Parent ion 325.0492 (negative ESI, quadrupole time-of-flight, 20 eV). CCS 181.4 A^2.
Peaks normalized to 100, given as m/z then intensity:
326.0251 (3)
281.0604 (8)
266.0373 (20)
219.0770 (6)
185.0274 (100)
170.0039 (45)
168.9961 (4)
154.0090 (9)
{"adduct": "[M-H]-", "formula": "C13H14N2O6S", "name": "2-{4-methoxy-3-[(5-methyl-1,2-oxazol-4-yl)sulfamoyl]phenyl}acetic acid", "smiles": "COc1ccc(CC(=O)O)cc1S(=O)(=O)Nc1cnoc1C"}
